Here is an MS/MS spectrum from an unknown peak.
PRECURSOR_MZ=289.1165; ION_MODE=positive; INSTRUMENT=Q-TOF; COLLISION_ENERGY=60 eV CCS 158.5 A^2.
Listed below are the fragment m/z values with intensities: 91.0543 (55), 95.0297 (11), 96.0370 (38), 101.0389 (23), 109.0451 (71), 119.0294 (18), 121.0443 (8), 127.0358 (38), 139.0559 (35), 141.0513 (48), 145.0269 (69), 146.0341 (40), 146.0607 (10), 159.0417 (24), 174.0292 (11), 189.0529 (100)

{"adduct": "[M+H]+", "neutral_mass": "288.1086", "precursor_ion": "C13H16F3N2O2+", "fragments": "189.0529 C9H8F3O+, 145.0269 C7H4F3+, 91.0543 C7H7+", "diagnostic_ions": "91.0543 = benzyl/tropylium", "formula": "C13H15F3N2O2", "rdbe": "6", "groups": "methoxy; urea; benzene ring; trifluoromethyl", "smiles": "COc1ccc(CNC(=O)NC2CC2)c(C(F)(F)F)c1"}
